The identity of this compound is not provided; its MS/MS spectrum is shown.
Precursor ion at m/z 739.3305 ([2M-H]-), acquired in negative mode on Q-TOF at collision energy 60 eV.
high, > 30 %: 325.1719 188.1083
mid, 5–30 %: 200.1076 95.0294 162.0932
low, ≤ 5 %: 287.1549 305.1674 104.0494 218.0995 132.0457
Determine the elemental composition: C21H23FN2O3. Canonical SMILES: O=C(NC(C(=O)O)c1ccccc1)C1CCCN(Cc2cccc(F)c2)C1.
